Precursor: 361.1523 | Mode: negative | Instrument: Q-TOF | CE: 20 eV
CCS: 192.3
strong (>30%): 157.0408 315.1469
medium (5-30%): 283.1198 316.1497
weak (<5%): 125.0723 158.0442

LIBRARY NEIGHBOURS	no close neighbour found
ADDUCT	[M+HCOO]-
NEUTRAL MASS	316.1535
CANDIDATE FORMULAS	C15H28Cl2F2 (+1.5 ppm), C16H20N4O3 (+1.8 ppm), C16H28O2S2 (+3.2 ppm), C10H21N8O2P (+5.0 ppm); 36 CHNOPSFCl formulas within 10 ppm
FORMULA	C16H20N4O3
FRAGMENTS	315.1469 C16H19N4O3-; 283.1198 C15H15N4O2-; 157.0408 C9H5N2O-; 125.0723 C6H9N2O-
RDBE	9
NAME	methyl 3-({[(4-cyanophenyl)methyl]carbamoyl}amino)piperidine-1-carboxylate
SMILES	COC(=O)N1CCCC(NC(=O)NCc2ccc(C#N)cc2)C1
